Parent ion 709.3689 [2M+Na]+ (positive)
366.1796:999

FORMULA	C19H25N3O3
FRAGMENTS	366.1796 C19H25N3NaO3+
INSTRUMENT	Bruker timsTOF Pro 2
COLLISION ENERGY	40 eV
CCS	262.4
